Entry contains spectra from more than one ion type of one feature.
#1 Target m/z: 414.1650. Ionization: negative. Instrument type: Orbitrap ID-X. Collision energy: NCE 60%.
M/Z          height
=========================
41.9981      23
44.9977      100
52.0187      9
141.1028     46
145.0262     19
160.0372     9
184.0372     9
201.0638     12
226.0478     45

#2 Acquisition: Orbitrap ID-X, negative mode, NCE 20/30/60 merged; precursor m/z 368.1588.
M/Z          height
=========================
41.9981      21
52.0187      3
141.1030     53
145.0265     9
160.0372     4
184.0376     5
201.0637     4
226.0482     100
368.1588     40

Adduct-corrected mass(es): 369.1668 from 414.1650 as [M+HCOO]-; 369.1661 from 368.1588 as [M-H]-.
1. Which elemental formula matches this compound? C18H22F3N3O2
2. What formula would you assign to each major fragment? from the [M+HCOO]- precursor, 201.0638 C9H8F3N2-; 160.0372 C7H5F3N-; 141.1028 C7H13N2O-; 52.0187 C3H2N-; 41.9981 CNO-
3. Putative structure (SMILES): c1(N2CC(NC(=O)CCC3CCNC3)CC2=O)cccc(C(F)(F)F)c1
